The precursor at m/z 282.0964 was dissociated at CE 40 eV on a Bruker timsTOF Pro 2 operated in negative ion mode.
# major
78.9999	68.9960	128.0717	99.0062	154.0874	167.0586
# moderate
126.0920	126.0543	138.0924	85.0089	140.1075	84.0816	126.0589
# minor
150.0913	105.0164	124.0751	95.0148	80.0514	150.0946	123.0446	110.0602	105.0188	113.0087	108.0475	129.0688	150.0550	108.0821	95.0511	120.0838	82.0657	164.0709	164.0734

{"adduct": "[M-H]-", "precursor_ion": "C11H15F3NO4-", "fragments": "167.0586 C8H9NO3-, 154.0874 C8H12NO2-, 128.0717 C6H10NO2-, 126.0920 C7H12NO-, 126.0543 C4H7F3N-, 99.0062 C2H2F3O-, 78.9999 C2HF2O-, 68.9960 CF3-", "formula": "C11H16F3NO4", "groups": "carboxylic acid, amide, piperidine, trifluoromethyl", "smiles": "CC(OCC(F)(F)F)C(=O)N1CCCCC1C(=O)O"}
